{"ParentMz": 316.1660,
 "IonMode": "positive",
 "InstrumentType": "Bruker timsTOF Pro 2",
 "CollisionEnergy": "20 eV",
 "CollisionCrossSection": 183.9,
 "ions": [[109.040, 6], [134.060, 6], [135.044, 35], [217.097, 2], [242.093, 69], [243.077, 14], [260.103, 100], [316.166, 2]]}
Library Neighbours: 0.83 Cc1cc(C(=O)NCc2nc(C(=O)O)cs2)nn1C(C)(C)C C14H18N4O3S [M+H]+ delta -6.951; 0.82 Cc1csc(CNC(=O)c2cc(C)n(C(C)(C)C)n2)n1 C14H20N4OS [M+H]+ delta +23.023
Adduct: [M+H]+
Formula: C17H21N3O3
Rdbe: 9
Smiles: Cc1cc(C(=O)NCc2cccc(C(=O)O)c2)nn1C(C)(C)C
